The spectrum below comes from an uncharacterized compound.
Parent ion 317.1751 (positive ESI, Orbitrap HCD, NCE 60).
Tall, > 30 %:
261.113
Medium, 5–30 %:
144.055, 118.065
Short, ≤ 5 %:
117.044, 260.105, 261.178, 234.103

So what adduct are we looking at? [M+H]+
Neutral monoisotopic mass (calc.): 316.1688
How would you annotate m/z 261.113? C16H13N4+
What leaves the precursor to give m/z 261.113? C4H8
Predicted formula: C20H20N4
In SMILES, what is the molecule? CC(CC)n1c(-c2ccc(C)cc2)nc2nc3ccccc3nc21
